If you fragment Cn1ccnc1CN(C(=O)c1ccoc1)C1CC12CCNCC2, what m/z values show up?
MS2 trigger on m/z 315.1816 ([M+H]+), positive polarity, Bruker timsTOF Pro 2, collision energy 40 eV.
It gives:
30-100%: 95.061	95.013
5-30%: 122.097
0-5%: 110.096
